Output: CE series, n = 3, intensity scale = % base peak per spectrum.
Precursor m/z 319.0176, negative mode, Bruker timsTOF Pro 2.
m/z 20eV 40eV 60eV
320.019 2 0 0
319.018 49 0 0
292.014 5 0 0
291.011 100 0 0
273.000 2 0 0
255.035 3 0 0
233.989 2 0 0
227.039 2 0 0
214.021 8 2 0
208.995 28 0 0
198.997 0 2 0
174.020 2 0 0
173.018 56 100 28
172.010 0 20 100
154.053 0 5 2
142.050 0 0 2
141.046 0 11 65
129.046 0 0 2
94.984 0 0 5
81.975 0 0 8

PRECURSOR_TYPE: [M-H]-. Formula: C12H9ClN6OS. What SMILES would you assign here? O=C(Cn1cnnn1)Nc1cccnc1-c1ccc(Cl)s1.
